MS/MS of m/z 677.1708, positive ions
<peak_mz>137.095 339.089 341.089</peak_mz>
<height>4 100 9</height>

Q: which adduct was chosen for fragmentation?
[2M+H]+
Give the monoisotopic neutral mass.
338.0813
What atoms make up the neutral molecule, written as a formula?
C15H13F3N4S
Instrument:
Bruker timsTOF Pro 2
Collision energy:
40 eV
CCS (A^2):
226.7
